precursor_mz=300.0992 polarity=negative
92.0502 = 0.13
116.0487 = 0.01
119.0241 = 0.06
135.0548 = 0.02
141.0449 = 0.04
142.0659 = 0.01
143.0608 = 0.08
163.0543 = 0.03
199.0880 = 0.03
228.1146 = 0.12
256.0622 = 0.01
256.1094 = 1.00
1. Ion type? [M-H]-
2. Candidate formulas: C15H15N3O4 (+0.7 ppm), C9H16N7O3P (+4.2 ppm), C18H14F3N (-4.5 ppm), C11H11N9O2 (+9.7 ppm); 39 CHNOPSFCl formulas within 10 ppm
3. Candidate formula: C15H15N3O4
4. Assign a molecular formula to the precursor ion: C15H14N3O4-
5. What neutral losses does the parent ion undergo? CO2 (carbon dioxide) to 256.1094
6. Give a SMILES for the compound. O=C(O)c1cc(C(=O)N2CCOCC2)n(-c2ccccc2)n1
7. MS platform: Bruker timsTOF Pro 2
8. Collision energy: 20/40/60 eV combined
9. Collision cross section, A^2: 234.0
